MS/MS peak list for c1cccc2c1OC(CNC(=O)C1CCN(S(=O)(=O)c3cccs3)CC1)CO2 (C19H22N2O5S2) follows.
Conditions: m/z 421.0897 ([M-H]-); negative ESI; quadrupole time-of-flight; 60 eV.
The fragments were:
#Mass|intensity|Ion
77.9654|0.272|NO2S-
82.9964|0.714|C4H3S-
108.0220|0.176|C6H4O2-
109.0305|1.000|C6H5O2-
146.9582|0.161|C4H3O2S2-
146.9622|0.031|
146.9657|0.026|
161.9684|0.572|C4H4NO2S2-
CCS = 193.3
